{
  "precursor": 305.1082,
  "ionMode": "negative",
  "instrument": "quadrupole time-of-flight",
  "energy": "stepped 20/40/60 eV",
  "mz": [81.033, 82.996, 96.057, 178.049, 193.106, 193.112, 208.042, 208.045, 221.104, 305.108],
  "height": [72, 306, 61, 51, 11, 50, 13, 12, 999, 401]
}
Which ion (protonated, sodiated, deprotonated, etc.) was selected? [M-H]-. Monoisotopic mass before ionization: 306.1150. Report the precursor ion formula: C14H17N4O2S-. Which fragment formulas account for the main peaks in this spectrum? 221.104 C10H13N4O2-; 178.049 C7H6N4O2-; 96.057 C4H6N3-; 82.996 C4H3S-; 81.033 C5H5O-. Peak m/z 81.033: C5H5O-. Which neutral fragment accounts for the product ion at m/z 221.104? C4H4S. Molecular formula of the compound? C14H18N4O2S. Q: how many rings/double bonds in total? 8. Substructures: amide, thiophene, pyrazole. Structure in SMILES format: CC(C)C(NC(=O)c1cccs1)C(=O)Nc1ccn(C)n1.
